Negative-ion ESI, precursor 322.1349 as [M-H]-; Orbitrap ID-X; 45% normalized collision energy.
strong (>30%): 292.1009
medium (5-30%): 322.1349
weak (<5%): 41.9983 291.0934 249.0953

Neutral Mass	323.1434
Formula	C19H18FN3O
Rdbe	12
